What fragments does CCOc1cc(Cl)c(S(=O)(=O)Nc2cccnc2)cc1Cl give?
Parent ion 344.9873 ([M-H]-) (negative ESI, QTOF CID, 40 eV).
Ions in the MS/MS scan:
data = [(159.949,118),(180.032,82),(185.952,999),(188.999,635),(216.010,886),(224.975,317),(251.987,799)]
Ion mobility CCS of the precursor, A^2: 173.3
